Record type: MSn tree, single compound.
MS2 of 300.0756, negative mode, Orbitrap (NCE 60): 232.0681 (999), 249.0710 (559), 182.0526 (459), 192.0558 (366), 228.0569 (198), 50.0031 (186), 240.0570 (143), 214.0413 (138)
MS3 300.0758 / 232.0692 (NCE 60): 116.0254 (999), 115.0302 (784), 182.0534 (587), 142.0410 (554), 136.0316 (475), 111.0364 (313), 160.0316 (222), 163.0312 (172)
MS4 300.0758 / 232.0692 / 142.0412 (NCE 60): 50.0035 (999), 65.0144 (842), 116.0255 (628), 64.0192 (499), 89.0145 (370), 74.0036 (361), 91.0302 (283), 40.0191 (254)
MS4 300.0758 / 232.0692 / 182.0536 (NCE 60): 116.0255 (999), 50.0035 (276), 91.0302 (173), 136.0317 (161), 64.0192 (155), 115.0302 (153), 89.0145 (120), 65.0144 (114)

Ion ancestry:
C13H10F4N3O-, minus CH2F2O gives C12H8F2N3-, minus C4H2 gives C8H6F2N3-
Which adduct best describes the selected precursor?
[M-H]-
Proposed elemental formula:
C13H11F4N3O
Candidate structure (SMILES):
Cc1nc(Nc2ccc(OC(F)F)cc2)cc(C(F)F)n1
